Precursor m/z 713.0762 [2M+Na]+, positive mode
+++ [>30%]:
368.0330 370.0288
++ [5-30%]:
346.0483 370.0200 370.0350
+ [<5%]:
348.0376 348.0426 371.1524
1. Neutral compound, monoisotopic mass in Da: 345.0438
2. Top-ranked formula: C14H16ClNO5S
3. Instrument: Bruker timsTOF Pro 2
4. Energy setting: 20 eV
5. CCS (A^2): 249.1
